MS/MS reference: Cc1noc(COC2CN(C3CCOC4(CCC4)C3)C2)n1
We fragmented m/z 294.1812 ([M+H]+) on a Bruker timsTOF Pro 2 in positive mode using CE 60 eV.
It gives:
67.0545: 67 [C5H7+]
71.0494: 50 [C4H7O+]
77.0393: 60 [C6H5+]
79.0545: 80 [C6H7+]
80.0496: 81 [C5H6N+]
81.0695: 38 [C6H9+]
82.0288: 39 [C4H4NO+]
82.0653: 100 [C5H8N+]
91.0546: 58 [C7H7+]
94.0650: 46 [C6H8N+]
95.0857: 62 [C7H11+]
110.0967: 45 [C7H12N+]
